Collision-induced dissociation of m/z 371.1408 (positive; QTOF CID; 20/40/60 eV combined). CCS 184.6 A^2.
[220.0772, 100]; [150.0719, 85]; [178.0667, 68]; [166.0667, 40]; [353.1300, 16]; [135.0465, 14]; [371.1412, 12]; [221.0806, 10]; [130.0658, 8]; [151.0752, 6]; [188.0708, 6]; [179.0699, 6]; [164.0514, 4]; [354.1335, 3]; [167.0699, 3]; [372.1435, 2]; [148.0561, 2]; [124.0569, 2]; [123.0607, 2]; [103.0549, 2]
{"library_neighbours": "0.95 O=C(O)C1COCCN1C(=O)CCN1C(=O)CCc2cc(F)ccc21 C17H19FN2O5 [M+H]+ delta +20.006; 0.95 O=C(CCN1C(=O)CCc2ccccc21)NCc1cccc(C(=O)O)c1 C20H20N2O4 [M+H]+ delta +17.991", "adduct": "[M+H]+", "neutral_mass": "370.1329", "formula": "C20H19FN2O4", "neutral_losses": "H2O (water) to 353.1300", "smiles": "O=C(CCN1C(=O)CCc2cc(F)ccc21)NCc1cccc(C(=O)O)c1"}
